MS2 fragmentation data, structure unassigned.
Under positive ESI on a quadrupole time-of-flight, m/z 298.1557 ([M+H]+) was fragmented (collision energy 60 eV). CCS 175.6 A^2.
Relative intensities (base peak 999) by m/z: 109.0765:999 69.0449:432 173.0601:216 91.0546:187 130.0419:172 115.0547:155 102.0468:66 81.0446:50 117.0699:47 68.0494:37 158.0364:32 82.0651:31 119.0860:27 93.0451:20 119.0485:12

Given [M+H]+, one obtains M = 298.1557 - 1.0073 = 297.1484 Da.
Got 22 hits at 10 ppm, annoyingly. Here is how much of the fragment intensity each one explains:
C14H20FN3O3 -1.5 ppm, 89%
C17H19N3O2 +2.3 ppm, 97%
C10H16FN9O +7.5 ppm, 88%
C14H23N3O2S -9.0 ppm, 88%
best_formula=C17H19N3O2 ppm_error=+2.3 rdbe=10
Given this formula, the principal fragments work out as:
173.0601 C11H9O2+, loss of C6H11N3
117.0699 C9H9+, loss of C8H11N3O2
115.0547 C9H7+, loss of C8H13N3O2
109.0765 C6H9N2+, loss of C11H11NO2
102.0468 C8H6+, loss of C9H14N3O2
91.0546 C7H7+, loss of C10H13N3O2; benzyl/tropylium
69.0449 C3H5N2+, loss of C14H15NO2
68.0494 C4H6N+, loss of C13H14N2O2
Bond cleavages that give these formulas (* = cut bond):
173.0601 *C(=O)c1coc2ccc(CC)cc12
109.0765 *C(C)(C)c1ncc[nH]1
69.0449 *c1ncc[nH]1
Note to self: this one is CCc1ccc2occ(C(=O)NC(C)(C)c3ncc[nH]3)c2c1, C17H19N3O2.
